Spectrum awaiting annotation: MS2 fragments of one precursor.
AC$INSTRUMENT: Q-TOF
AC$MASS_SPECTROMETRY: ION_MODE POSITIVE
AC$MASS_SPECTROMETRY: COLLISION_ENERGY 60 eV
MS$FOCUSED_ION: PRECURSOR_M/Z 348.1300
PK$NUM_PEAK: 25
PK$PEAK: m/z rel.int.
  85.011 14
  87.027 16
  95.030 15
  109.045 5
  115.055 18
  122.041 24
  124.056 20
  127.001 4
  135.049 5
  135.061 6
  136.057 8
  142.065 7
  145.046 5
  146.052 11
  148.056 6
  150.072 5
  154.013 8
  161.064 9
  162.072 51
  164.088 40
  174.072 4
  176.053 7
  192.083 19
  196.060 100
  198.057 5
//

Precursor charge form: [M+H]+. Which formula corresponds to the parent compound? C16H18FN5OS. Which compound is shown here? 3-{[(1-cyclopropyl-1H-1,2,3,4-tetrazol-5-yl)methyl]sulfanyl}-1-(3-fluorophenyl)piperidin-2-one. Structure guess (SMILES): O=C1C(SCc2nnnn2C2CC2)CCCN1c1cccc(F)c1.
